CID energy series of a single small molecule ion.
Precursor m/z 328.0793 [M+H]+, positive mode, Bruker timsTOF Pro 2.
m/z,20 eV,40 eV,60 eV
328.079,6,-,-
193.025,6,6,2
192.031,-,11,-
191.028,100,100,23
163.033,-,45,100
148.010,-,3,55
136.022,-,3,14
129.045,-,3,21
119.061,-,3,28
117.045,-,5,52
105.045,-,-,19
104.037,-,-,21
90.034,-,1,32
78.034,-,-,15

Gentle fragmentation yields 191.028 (C9H7N2OS+) as the main ion, while stronger fragmentation makes 163.033 (C8H7N2S+) the main ion.
Q: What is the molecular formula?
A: C13H17N3O3S2
Q: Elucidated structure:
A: CCS(=O)(=O)CCNC(=O)c1nc(SC)n2ccccc12
